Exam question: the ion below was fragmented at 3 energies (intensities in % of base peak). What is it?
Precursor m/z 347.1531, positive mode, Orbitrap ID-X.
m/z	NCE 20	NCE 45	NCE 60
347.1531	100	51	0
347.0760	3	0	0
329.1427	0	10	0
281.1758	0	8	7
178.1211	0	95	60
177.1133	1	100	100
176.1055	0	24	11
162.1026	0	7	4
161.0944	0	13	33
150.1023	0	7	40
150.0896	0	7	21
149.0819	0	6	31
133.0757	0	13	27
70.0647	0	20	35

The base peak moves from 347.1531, C17H23N4O2S+, at the lowest energy to 177.1133, C9H13N4+, at the highest.
adduct: [M+H]+
fragments: 329.1427 C17H21N4OS+, 178.1211 C9H14N4+, 177.1133 C9H13N4+, 176.1055 C9H12N4+, 161.0944 C9H11N3+, 150.1023 C8H12N3+, 150.0896 C7H10N4+, 149.0819 C7H9N4+
formula: C17H22N4O2S
smiles: CCc1ccc(S(=O)(=O)NCc2nccc(N3CCCC3)n2)cc1
